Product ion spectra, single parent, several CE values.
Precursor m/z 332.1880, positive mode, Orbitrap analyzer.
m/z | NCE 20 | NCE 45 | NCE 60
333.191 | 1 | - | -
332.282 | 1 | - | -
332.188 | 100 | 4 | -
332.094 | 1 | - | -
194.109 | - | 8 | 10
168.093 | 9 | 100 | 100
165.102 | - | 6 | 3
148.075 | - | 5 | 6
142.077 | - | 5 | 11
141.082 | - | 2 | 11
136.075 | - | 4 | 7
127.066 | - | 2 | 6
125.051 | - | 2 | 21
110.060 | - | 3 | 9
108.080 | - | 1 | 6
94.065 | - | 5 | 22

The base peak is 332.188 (C17H23FN5O+) when the collision energy is low and 168.093 (C8H11FN3+) when it is high.
Question: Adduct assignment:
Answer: [M+H]+
Question: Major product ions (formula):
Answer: 194.109 C10H13FN3+, 168.093 C8H11FN3+, 142.077 C6H9FN3+, 125.051 C6H6FN2+, 94.065 C6H8N+
Question: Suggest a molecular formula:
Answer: C17H22FN5O
Question: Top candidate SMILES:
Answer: Cc1nc(C)c(F)c(N2CCN(Cc3ccn(C)c(=O)c3)CC2)n1
